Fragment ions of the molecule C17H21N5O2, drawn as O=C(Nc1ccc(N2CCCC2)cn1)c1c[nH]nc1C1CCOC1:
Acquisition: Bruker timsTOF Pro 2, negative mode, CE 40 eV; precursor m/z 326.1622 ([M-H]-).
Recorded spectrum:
107.0503:0.08
107.0604:0.05
133.0686:0.08
137.0718:1.00
